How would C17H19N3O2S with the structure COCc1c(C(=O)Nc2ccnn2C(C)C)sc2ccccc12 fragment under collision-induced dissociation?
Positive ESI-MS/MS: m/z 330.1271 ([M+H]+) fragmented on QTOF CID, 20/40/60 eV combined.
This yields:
94.041 | 0.57 = C4H4N3+
110.036 | 0.10 = C4H4N3O+
122.036 | 0.19
135.027 | 0.04 = C8H7S+
146.020 | 0.02 = C9H6S+
147.027 | 0.19 = C9H7S+
161.006 | 0.04 = C9H5OS+
175.022 | 0.08 = C10H7OS+
205.032 | 0.06 = C11H9O2S+
228.059 | 0.19 = C12H10N3S+
238.044 | 0.03 = C13H8N3S+
256.054 | 1.00 = C13H10N3OS+
258.052 | 0.06
298.101 | 0.32 = C16H16N3OS+
300.100 | 0.03
330.127 | 0.14 = C17H20N3O2S+
Ion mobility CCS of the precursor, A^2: 176.6
